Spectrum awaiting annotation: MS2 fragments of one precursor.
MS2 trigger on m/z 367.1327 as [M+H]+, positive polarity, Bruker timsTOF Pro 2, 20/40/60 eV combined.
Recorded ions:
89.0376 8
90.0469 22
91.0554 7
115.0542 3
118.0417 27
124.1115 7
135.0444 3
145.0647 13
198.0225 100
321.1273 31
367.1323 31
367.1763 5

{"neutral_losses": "CH2O2 (formic acid (or H2O + CO)) to 321.1273", "formula": "C17H22N2O5S", "smiles": "NS(=O)(=O)Cc1cccc(C(=O)N2C(C(=O)O)CC3CCCCC32)c1"}
